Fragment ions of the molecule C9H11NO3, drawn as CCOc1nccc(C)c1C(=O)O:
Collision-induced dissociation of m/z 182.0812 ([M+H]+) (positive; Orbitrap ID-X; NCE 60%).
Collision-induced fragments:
MZ 53.038 INT 896
MZ 80.049 INT 1000 (C5H6N+)
MZ 96.044 INT 65 (C5H6NO+)
MZ 126.055 INT 34 (C6H8NO2+)
MZ 136.039 INT 161 (C7H6NO2+)
MZ 154.050 INT 125 (C7H8NO3+)
